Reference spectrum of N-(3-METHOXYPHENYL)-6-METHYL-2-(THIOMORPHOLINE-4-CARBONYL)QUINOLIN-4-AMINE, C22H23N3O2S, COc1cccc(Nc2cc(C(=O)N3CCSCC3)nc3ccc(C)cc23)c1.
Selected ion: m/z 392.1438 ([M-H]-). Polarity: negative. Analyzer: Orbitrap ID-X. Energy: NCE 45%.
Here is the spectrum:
185.032 100 | 332.140 27 | 263.118 14 | 199.048 3 | 248.095 2
346.116 2 | 217.059 2
